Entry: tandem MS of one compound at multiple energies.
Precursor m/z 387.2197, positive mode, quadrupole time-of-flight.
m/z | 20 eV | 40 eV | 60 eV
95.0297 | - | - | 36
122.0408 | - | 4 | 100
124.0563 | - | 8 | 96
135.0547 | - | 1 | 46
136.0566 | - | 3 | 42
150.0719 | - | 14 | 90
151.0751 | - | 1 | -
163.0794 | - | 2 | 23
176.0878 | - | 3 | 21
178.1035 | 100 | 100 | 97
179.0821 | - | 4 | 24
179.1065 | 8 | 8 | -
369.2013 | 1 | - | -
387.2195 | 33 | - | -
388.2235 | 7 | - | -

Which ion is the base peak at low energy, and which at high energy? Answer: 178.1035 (C11H13FN+) and 122.0408 (C7H5FN+), respectively.
1. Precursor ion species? [M+H]+
2. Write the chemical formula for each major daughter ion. 179.0821 C9H11N2O2+; 178.1035 C11H13FN+; 176.0878 C11H11FN+; 163.0794 C10H10FN+; 150.0719 C9H9FN+; 136.0566 C8H7FN+; 135.0547 C7H7N2O+; 124.0563 C7H7FN+
3. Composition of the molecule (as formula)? C21H27FN4O2
4. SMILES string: CC1Cc2c(C(=O)N(C)C3CCN(c4cccc(F)c4)CC3)n[nH]c2C(C)O1
